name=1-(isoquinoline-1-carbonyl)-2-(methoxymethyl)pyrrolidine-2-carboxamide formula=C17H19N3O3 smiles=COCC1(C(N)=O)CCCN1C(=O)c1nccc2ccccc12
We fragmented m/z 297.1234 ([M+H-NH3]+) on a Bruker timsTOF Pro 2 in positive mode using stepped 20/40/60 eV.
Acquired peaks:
128.050 / 1000 "C9H6N+"
269.127 / 732 "C16H17N2O2+"
101.038 / 111
